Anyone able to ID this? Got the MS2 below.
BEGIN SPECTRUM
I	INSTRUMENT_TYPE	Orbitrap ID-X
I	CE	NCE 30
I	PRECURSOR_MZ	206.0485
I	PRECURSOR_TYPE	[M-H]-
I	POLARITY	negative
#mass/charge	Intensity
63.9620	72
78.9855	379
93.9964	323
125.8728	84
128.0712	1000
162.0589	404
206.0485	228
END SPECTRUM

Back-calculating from [M-H]-, 206.0485 + 1.0073 yields a neutral mass of 207.0558 Da.
With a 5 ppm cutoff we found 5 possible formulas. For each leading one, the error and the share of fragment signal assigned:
C10H10ClN3 -2.6 ppm, 0%
C7H13NO4S -3.6 ppm, 96%
C5H7F2N5O2 -4.9 ppm, 18%
Peak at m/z 128.0712: consistent with C6H10NO2- from C7H13NO4S, impossible for C5H7F2N5O2.
Consensus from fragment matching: C7H13NO4S (-3.6 ppm error, RDBE 2).
Main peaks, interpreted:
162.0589 C6H12NO2S-, loss of carbon dioxide (CO2)
128.0712 C6H10NO2-, loss of CH2O2S
93.9964 CH4NO2S-, loss of C6H8O2
78.9855 CH3O2S-, loss of C6H9NO2
63.9620 O2S-, loss of C7H12NO2
Which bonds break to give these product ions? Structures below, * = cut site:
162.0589 *C1CCN(S(C)(=O)=O)CC1
128.0712 *N1CCC(C(=O)O)CC1
93.9964 *N(*)S(C)(=O)=O
78.9855 *S(C)(=O)=O
Spectrum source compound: CS(=O)(=O)N1CCC(C(=O)O)CC1, C7H13NO4S.
